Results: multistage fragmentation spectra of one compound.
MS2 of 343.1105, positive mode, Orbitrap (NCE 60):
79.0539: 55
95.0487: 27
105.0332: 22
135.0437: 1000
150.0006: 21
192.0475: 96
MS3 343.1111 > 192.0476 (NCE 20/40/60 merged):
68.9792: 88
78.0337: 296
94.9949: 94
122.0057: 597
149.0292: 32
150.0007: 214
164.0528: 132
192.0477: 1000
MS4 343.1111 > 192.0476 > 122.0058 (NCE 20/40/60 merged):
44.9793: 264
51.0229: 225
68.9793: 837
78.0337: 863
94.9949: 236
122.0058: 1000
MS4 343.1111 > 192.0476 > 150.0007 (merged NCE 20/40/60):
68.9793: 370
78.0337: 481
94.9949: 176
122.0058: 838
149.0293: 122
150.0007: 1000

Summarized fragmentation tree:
C18H19N2O3S+ -(C8H9NO2)-> C10H10NOS+ -(C4H6O)-> C6H4NS+
C18H19N2O3S+ -(C8H9NO2)-> C10H10NOS+ -(C3H6)-> C7H4NOS+
Ion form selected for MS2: [M+H]+. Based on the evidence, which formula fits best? C18H18N2O3S. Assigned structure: CC(C)n1cc2cc(C(=O)NCc3ccc4c(c3)OCO4)sc2c1. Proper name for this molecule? N-[(2H-1,3-BENZODIOXOL-5-YL)METHYL]-5-(PROPAN-2-YL)-5H-THIENO[2,3-C]PYRROLE-2-CARBOXAMIDE.
